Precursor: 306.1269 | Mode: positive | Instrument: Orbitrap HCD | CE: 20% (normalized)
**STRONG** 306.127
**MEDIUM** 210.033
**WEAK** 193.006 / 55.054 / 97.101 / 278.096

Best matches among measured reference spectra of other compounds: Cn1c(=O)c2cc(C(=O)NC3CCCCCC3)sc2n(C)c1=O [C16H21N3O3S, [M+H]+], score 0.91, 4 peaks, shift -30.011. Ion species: [M+H]+. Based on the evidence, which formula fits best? C15H19N3O2S. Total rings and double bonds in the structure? 8. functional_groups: amide; lactam; thioether; pyridine. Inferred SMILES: CCC1(CNC(=O)c2cnc3c(c2)NC(=O)CS3)CCC1.
